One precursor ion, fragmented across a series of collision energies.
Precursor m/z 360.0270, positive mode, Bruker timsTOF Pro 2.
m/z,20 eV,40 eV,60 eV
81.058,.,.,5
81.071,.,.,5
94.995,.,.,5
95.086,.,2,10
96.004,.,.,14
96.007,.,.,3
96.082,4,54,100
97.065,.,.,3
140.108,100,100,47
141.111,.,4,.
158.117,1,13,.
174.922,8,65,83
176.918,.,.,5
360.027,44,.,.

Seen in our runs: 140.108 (C8H14NO+) tops the low-energy scan, 96.082 (C6H10N+) tops the high-energy scan.
Q: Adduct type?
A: [M+H]+
Q: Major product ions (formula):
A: 174.922 C5H4BrS+, 158.117 C8H16NO2+, 140.108 C8H14NO+, 96.082 C6H10N+, 96.004 C5H4S+
Q: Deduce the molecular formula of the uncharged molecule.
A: C14H18BrNO3S
Q: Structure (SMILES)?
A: C(=O)(Cc1ccc(Br)s1)N1CCCC(CCC(=O)O)C1
